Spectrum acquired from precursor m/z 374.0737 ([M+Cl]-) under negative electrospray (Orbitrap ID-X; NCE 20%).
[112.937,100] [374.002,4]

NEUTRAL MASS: 339.1041
CANDIDATE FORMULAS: C16H11F2N7 (-0.3 ppm), C18H17N3O2S (+0.4 ppm), C11H17N9S2 (-1.6 ppm); 40 CHNOPSFCl formulas within 5 ppm
FORMULA: C18H17N3O2S
